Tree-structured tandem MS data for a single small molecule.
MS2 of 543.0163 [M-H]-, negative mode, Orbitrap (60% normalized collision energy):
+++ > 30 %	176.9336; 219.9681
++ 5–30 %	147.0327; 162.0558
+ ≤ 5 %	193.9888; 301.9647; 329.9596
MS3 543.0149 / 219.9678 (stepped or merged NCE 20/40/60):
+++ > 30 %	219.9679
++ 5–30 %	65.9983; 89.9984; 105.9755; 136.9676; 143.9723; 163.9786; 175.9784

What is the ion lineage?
C23H16Cl2F3N2O4S-, minus C16H15Cl2NO2 gives C7HF3NO2S-
Chemical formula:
C23H17Cl2F3N2O4S
Structural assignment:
COc1cc2c(cc1OC)CN(C(=O)c1c(Sc3c(Cl)cccc3Cl)cc(C(F)(F)F)[nH]c1=O)C2
